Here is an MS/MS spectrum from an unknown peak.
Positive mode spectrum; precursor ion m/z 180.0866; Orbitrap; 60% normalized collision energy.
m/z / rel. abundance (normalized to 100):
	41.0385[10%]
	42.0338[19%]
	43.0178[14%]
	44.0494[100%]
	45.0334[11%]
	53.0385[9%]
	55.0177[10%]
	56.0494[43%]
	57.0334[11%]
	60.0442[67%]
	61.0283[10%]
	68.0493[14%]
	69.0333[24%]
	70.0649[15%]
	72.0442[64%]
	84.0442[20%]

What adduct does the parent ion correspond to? [M+H]+
Formula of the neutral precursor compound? C6H13NO5
Best-matching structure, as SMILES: C(=O)C(N)C(O)C(O)C(O)CO
Has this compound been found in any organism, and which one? Escherichia coli
